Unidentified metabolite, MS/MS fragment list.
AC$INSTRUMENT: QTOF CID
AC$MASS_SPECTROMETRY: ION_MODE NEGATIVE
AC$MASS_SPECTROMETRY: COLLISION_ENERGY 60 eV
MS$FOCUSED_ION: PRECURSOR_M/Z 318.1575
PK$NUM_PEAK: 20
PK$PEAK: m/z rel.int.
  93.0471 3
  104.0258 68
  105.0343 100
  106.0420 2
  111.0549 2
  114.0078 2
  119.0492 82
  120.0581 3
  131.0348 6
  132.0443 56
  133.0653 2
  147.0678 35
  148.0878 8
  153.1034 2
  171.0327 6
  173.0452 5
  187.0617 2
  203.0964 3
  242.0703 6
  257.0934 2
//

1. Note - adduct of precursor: [M-H]-
2. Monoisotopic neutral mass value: 319.1644
3. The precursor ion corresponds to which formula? C15H20N5O3-
4. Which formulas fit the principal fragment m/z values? 242.0703 C11H8N5O2-, 173.0452 C8H5N4O-, 171.0327 C8H3N4O-, 148.0878 C8H10N3-, 147.0678 C7H7N4-
5. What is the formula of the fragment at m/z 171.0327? C8H3N4O-
6. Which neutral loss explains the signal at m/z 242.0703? C4H12O
7. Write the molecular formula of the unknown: C15H21N5O3
8. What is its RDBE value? 8
9. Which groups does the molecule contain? carboxylic acid, amide, pyrazole
10. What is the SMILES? CCCN(CC(=O)O)C(=O)c1cn(C)nc1-c1cnn(CC)c1
